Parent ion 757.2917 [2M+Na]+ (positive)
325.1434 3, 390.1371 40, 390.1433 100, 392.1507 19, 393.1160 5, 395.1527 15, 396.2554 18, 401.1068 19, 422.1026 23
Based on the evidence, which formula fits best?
C18H20F3N3O2
Instrument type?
Bruker timsTOF Pro 2
Collision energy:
20 eV
Collision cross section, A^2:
264.4
